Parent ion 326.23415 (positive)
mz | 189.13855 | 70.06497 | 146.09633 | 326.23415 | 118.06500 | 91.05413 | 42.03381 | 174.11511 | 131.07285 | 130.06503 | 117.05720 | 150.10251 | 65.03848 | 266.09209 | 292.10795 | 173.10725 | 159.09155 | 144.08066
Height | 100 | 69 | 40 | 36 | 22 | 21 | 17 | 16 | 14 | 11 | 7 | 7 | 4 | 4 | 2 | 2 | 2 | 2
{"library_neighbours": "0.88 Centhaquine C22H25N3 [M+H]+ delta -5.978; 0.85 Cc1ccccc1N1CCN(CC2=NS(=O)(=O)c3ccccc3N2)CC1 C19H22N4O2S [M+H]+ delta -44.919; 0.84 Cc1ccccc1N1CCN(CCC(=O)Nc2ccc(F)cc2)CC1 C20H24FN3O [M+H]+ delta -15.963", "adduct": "[M+H]+", "formula": "C19H27N5", "fragments": "189.13855 C12H17N2+, 146.09633 C10H12N+, 70.06497 C4H8N+", "rdbe": "9", "name": "Dapiprazole", "smiles": "Cc1ccccc1N1CCN(CCc2nnc3n2CCCC3)CC1", "instrument": "Orbitrap ID-X, MSn scans merged into one pseudo-MS2", "collision_energy": "stepped or merged NCE 20/30/40/60"}
